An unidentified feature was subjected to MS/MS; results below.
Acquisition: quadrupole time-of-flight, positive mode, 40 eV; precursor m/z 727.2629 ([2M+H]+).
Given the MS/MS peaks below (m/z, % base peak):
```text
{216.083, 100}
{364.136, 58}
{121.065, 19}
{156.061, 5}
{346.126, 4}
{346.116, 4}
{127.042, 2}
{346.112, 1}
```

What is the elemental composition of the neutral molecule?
C19H19F2NO4
Give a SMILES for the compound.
COc1ccccc1CC(=O)N(CCC(=O)O)Cc1cccc(F)c1F
Structure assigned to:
3-{N-[(2,3-difluorophenyl)methyl]-2-(2-methoxyphenyl)acetamido}propanoic acid
